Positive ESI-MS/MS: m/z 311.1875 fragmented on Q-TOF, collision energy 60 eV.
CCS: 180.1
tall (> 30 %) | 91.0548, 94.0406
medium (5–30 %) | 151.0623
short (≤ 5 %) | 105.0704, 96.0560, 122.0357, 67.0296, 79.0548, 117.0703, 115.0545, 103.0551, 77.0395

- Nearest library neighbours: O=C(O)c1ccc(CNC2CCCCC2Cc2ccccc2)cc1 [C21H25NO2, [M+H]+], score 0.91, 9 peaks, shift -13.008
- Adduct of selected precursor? [M+H]+
- So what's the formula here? C18H22N4O
- Annotate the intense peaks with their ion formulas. 151.0623 C6H7N4O+; 94.0406 C4H4N3+; 91.0548 C7H7+
- Which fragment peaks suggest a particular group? 91.0548 = benzyl/tropylium
- List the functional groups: amide, benzene ring
- In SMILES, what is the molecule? Nc1nccnc1C(=O)NC(Cc1ccccc1)C1CCCC1
